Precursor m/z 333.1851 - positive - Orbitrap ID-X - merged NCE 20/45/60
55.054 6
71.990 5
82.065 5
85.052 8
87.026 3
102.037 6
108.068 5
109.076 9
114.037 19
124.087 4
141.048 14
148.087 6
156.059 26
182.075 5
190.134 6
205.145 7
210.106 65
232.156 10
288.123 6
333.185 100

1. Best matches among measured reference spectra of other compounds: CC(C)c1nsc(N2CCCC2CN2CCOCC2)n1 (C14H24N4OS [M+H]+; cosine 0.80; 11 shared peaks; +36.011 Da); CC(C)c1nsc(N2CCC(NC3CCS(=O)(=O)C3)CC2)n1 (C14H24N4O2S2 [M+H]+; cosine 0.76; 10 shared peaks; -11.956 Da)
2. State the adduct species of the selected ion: [M+H]+
3. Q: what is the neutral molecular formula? C16H24N6S
4. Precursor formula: C16H25N6S+
5. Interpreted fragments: 210.106 C10H16N3S+; 156.059 C6H10N3S+; 141.048 C6H9N2S+
6. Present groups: piperidine, pyrimidine
7. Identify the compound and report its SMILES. C1CCC(N(C)c2ncc(C)cn2)CN1c1nc(C(C)C)ns1
8. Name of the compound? N,5-dimethyl-N-{1-[3-(propan-2-yl)-1,2,4-thiadiazol-5-yl]piperidin-3-yl}pyrimidin-2-amine
